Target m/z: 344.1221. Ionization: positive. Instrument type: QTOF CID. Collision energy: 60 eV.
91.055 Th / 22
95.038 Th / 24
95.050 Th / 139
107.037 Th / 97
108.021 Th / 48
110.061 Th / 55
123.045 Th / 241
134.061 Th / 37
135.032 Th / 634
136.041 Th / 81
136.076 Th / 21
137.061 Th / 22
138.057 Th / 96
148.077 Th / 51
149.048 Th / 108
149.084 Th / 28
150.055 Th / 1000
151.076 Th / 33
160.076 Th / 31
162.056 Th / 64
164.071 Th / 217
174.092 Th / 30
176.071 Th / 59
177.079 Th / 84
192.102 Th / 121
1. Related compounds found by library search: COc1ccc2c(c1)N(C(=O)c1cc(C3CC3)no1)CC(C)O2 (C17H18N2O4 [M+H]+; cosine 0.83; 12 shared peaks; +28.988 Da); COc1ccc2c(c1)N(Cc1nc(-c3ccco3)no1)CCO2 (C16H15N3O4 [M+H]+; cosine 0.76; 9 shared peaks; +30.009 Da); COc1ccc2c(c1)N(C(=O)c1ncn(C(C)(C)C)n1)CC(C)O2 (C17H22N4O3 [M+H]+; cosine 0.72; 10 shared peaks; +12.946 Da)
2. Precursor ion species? [M+H]+
3. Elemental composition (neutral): C15H16F3N3O3
4. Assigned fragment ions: 192.102 C11H14NO2+; 151.076 C9H11O2+; 150.055 C8H8NO2+; 149.048 C8H7NO2+; 110.061 C6H8NO+
5. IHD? 8
6. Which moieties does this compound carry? methoxy; aniline nitrogen; benzene ring; trifluoromethyl
7. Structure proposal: n1oc(CN2CC(C)Oc3ccc(OC)cc32)nc1CC(F)(F)F
